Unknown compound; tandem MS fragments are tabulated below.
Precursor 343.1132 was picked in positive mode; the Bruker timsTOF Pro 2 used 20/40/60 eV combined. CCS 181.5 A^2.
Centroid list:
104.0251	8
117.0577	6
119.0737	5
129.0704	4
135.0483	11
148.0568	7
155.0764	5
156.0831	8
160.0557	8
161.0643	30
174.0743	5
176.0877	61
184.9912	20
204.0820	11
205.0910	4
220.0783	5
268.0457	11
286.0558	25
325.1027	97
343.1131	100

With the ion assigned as [M+H]+, the free molecule has mass 343.1132 - 1.0073 = 342.1059.
Of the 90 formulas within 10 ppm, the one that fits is C15H19FN2O4S (+2.8 ppm, RDBE 7).
With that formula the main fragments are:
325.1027 C15H18FN2O3S+, loss of water (H2O)
268.0457 C12H11FNO3S+, loss of C3H9NO
204.0820 C12H11FNO+, loss of C3H9NO3S
176.0877 C11H11FN+, loss of C4H9NO4S
160.0557 C10H7FN+, loss of C5H13NO4S
156.0831 C8H14NS+, loss of C7H6FNO4
104.0251 C7H4O+, loss of C8H16FN2O3S
Formula C15H19FN2O4S - structure CN(CCO)S(=O)(=O)c1ccc(C(=O)N2CCC=C(F)C2)cc1.
